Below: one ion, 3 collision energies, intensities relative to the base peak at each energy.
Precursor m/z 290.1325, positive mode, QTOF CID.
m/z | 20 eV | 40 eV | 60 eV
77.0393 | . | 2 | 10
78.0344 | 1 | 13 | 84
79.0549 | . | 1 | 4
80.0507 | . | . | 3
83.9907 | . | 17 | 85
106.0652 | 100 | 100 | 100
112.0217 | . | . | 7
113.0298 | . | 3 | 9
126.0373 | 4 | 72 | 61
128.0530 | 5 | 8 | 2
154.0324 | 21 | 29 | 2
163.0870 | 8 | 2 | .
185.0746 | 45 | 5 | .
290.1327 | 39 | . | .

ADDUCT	[M+H]+
FRAGMENTS	185.0746 C8H13N2OS+; 154.0324 C7H8NOS+; 126.0373 C6H8NS+; 106.0652 C7H8N+; 83.9907 C3H2NS+; 78.0344 C5H4N+; 77.0393 C6H5+
FORMULA	C15H19N3OS
SMILES	s1c(C(=O)N(C)C(C)c2ccccn2)cnc1C(C)C
